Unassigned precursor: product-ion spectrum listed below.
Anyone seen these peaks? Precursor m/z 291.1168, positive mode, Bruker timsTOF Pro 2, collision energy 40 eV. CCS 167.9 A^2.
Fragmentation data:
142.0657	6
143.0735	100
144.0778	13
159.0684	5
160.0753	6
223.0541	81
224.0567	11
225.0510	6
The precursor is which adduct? [M+H]+
Uncharged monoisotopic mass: 290.1089
Fragment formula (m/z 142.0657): C10H8N+
Neutral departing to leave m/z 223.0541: C5H8
From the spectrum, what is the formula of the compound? C15H18N2O2S
Give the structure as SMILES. Cc1ccc(S(=O)(=O)NC(C)C2CC2)c2cccnc12
